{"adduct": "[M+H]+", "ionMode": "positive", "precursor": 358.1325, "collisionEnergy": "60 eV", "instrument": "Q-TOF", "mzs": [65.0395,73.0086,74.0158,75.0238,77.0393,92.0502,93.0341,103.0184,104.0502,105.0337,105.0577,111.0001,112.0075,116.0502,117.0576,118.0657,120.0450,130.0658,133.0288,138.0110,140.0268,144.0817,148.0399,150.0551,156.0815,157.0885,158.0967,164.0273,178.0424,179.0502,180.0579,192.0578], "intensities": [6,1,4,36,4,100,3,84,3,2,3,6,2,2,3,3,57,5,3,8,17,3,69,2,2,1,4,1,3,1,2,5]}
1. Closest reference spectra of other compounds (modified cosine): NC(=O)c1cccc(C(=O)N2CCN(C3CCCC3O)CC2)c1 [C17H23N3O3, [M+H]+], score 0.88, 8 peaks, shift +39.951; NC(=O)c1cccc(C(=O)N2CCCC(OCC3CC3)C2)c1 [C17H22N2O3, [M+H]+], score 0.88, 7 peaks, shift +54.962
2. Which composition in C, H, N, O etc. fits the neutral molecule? C19H20ClN3O2
3. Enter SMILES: NC(=O)c1cccc(C(=O)NCC2CCN(c3ccc(Cl)cc3)C2)c1
